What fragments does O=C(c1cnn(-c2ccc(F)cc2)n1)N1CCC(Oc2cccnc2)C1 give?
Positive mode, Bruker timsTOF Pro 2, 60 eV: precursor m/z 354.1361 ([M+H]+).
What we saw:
strong (>30%): 96.045 [C5H6NO+] 134.041 135.036 190.041 [C9H5FN3O+]
medium (5-30%): 83.030 95.029 [C6H4F+] 107.030
weak (<5%): 68.050 [C4H6N+] 78.034 [C5H4N+] 108.025
